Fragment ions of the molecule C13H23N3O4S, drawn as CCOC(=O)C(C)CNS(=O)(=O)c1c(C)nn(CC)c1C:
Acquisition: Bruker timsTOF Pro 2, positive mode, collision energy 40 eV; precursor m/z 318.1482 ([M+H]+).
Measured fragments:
mz Abund Ion
187.054 1.00 C7H11N2O2S+
124.100 0.26 C7H12N2+
139.087 0.12
216.081 0.11 C8H14N3O2S+
159.023 0.07
95.061 0.06 C5H7N2+
123.092 0.06 C7H11N2+
109.991 0.04
109.077 0.04 C6H9N2+
141.012 0.03 C5H5N2OS+
70.065 0.03 C4H8N+
96.069 0.03 C5H8N2+
Collision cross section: 170.4
